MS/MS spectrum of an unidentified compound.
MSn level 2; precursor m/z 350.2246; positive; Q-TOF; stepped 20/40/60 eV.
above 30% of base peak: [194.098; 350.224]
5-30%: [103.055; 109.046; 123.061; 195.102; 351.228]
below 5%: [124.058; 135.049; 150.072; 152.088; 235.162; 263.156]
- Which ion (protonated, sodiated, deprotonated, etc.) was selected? [M+H]+
- State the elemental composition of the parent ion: C19H29FN3O2+
- Peak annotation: 194.098 C11H13FNO+; 152.088 C9H11FN+; 150.072 C9H9FN+; 109.046 C7H6F+
- Informative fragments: 109.046 = fluorobenzyl
- Formula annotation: C19H28FN3O2
- Double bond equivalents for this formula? 7
- Anyone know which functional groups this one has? amide; primary amine; tertiary amine; benzene ring; piperidine; morpholine; aryl fluoride
- Connectivity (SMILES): CC(N)C1CCCN(C(=O)C(c2ccccc2F)N2CCOCC2)C1
